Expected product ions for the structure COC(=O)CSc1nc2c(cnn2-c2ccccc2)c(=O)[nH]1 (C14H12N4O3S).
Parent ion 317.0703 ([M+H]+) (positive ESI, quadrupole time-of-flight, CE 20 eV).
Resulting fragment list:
{"Mz": [97.011, 198.067, 211.062, 257.050, 285.045, 287.041, 317.071],
 "height": [0.068, 0.268, 0.061, 0.518, 1.000, 0.066, 0.391]}
